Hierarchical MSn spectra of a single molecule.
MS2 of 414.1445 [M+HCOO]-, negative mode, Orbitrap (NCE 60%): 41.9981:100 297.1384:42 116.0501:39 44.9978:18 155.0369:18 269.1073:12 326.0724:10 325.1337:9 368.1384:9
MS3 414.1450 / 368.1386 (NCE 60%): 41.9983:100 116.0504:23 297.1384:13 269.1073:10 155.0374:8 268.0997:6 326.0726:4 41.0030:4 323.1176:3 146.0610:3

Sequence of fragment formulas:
C24H20N3O4-, minus CH2O2 gives C23H18N3O2-
Which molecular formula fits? C23H19N3O2
What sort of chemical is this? Indoles and derivatives / Indoles
Structure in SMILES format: O=C1NC(=O)C(c2cn3c4c(cccc24)CCC3)C1c1c[nH]c2ccccc12
Name: Tivantinib
